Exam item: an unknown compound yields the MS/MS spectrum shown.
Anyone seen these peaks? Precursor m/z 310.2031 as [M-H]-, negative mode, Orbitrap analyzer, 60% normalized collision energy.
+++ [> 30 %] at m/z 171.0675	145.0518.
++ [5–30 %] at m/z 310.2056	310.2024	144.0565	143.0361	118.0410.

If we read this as [M-H]-, the neutral should be 310.2031 + 1.0073 = 311.2104 Da.
The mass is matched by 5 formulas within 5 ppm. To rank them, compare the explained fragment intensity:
C18H25N5 -2.0 ppm, 100%
C14H30FNO5 -1.4 ppm, 45%
C10H29N7O2S +0.1 ppm, 0%
C17H29NO4 +2.3 ppm, 0%
C15H31F2NOS +3.0 ppm, 0%
Discriminating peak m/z 145.0518: C18H25N5 explains as C7H5N4-; C14H30FNO5 has no candidate.
On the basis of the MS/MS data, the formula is C18H25N5 (-2.0 ppm; 9 rings and double bonds).
Assigned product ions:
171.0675 C9H7N4-, loss of C9H17N
145.0518 C7H5N4-, loss of C11H19N
144.0565 C8H6N3-, loss of C10H18N2
143.0361 C7H3N4-, loss of C11H21N
The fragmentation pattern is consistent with c1cc2c(NC3CCN(CC4CCCC4)CC3)ncnc2cn1, formula C18H25N5.
